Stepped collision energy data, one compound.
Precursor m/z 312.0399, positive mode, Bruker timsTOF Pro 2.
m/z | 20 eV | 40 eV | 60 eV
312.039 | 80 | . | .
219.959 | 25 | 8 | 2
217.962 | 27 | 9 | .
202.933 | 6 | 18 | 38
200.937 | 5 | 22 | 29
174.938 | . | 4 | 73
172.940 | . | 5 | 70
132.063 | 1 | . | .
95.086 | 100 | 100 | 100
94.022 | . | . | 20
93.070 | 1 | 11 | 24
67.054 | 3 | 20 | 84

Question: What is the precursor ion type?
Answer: [M+H-H2O]+
Question: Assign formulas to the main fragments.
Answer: 217.962 C7H6BrFNO+; 200.937 C7H3BrFO+; 172.940 C6H3BrF+; 95.086 C7H11+; 94.022 C6H3F+; 93.070 C7H9+; 67.054 C5H7+
Question: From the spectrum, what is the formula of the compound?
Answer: C14H17BrFNO2
Question: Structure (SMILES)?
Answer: CC1(O)CCC(NC(=O)c2ccc(Br)c(F)c2)CC1
